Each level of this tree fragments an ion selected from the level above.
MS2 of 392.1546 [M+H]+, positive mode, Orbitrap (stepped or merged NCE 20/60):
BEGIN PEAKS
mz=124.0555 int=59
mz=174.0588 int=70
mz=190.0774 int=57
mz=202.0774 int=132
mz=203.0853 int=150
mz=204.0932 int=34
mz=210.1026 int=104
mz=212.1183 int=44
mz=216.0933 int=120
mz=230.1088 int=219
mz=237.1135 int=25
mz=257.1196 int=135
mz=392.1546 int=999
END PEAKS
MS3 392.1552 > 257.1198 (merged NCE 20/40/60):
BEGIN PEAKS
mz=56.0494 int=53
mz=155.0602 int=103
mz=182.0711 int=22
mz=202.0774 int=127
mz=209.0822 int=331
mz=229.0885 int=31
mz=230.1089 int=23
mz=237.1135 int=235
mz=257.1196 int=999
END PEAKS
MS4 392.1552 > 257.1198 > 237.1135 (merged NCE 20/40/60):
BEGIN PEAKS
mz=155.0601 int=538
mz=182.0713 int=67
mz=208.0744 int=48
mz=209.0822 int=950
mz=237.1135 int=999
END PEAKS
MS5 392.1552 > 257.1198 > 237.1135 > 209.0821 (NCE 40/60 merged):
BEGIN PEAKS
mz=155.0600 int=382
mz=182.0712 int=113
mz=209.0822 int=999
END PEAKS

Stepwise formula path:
C18H23FN5O2S+ -(C4H9NO2S)-> C14H14FN4+ -(FH)-> C14H13N4+ -(C2H4)-> C12H9N4+
Formula	C18H22FN5O2S
Smiles	O=S(=O)(N1CCCC1)N1CCN(c2ncnc(-c3ccccc3)c2F)CC1
